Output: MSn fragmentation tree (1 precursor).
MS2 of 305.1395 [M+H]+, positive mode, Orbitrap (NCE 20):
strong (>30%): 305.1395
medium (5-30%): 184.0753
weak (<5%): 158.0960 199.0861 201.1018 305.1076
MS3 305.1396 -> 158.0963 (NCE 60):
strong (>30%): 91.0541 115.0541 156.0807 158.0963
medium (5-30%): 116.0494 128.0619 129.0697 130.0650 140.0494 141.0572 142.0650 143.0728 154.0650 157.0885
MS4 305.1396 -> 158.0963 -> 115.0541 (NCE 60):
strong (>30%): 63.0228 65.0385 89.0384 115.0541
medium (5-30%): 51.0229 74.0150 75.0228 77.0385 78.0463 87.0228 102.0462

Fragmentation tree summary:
C18H17N4O+ -(C7H5N3O)-> C11H12N+ -(C2H5N)-> C9H7+
Formula: C18H16N4O
Smiles: Cc1ccc2nc(C)c(C(=O)NN=Cc3cccnc3)cc2c1
